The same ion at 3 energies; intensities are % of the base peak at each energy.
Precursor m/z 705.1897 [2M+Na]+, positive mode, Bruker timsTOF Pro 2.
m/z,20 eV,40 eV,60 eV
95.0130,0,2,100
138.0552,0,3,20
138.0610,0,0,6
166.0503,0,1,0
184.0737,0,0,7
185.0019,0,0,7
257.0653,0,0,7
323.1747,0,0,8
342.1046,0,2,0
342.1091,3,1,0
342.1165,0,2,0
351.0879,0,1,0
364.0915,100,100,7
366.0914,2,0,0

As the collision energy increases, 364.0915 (C17H15N3NaO5+) gives way to 95.0130 (C5H3O2+) as the dominant ion.
FORMULA	C17H15N3O5
SMILES	COC(=O)c1ccc(-c2noc(C(C)NC(=O)c3ccoc3)n2)cc1
